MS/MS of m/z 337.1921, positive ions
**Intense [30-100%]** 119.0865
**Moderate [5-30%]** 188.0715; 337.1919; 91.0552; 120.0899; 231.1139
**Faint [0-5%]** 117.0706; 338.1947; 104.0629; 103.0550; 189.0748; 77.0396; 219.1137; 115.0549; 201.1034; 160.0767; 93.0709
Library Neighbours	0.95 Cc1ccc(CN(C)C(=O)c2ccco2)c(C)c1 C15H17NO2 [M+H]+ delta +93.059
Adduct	[M+H]+
Candidate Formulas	C12H26FN6O2P (+2.8 ppm), C21H24N2O2 (+3.1 ppm), C15H29ClN2O4 (+9.6 ppm); 30 CHNOPSFCl formulas within 10 ppm
Formula	C21H24N2O2
Fragments	188.0715 C11H10NO2+, 119.0865 C9H11+, 91.0552 C7H7+
Rdbe	11
Smiles	Cc1cccc(C)c1CN(C)C(=O)c1cccc(NC(=O)C2CC2)c1
Instrument	Bruker timsTOF Pro 2
Collision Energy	20/40/60 eV combined
Ccs	186.5
